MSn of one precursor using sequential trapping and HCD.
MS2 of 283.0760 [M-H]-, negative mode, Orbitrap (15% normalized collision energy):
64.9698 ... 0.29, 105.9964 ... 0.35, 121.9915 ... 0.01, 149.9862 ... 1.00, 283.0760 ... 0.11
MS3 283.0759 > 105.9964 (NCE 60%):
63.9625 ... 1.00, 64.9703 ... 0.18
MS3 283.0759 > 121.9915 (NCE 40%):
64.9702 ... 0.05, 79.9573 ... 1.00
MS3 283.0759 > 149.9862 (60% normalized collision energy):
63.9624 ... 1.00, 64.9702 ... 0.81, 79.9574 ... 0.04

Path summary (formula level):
C12H15N2O4S- -(C10H11NO2)-> C2H4NO2S-
C12H15N2O4S- -(C10H11NO)-> C2H4NO3S-
C12H15N2O4S- -(C9H11N)-> C3H4NO4S-
Determine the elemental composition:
C12H16N2O4S
Identify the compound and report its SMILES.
C1c2ccccc2CCN1S(=O)(=O)NC(C)C(=O)O
